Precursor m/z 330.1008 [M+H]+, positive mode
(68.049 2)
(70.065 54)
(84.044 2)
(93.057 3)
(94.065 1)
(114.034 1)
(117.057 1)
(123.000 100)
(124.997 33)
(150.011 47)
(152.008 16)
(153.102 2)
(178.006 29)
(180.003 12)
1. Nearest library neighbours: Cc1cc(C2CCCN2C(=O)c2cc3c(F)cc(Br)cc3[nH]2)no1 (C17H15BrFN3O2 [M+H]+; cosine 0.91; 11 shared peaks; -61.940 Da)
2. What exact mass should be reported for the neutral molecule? 329.0931
3. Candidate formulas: C17H16ClN3O2 (+1.3 ppm), C12H17Cl2N7 (+3.9 ppm), C12H14ClF2N7 (-9.7 ppm); 61 CHNOPSFCl formulas within 10 ppm
4. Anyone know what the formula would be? C17H16ClN3O2
5. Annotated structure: Cc1cc(C2CCCN2C(=O)c2cc3cc(Cl)ccc3[nH]2)no1
6. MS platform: Bruker timsTOF Pro 2
7. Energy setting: 60 eV
8. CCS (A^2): 176.6
